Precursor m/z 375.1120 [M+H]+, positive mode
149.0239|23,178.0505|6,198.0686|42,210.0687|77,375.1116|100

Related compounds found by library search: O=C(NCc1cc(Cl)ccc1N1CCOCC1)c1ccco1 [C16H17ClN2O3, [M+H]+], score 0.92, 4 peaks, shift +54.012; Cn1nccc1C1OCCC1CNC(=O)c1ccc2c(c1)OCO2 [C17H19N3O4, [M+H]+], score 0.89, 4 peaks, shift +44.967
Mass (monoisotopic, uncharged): 374.1033
Formula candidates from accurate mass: C19H19ClN2O4 (+3.7 ppm), C12H13F3N8O3 (-4.1 ppm), C16H19FO9 (+9.1 ppm), C12H21F6O4P (-9.2 ppm); 139 CHNOPSFCl formulas within 10 ppm
Molecular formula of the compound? C19H19ClN2O4
Which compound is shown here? 4-({[5-chloro-2-(morpholin-4-yl)phenyl]methyl}carbamoyl)benzoic acid
Which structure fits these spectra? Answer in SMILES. O=C(O)c1ccc(C(=O)NCc2cc(Cl)ccc2N2CCOCC2)cc1
Instrument: Bruker timsTOF Pro 2
CE: 20 eV
CCS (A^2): 191.5
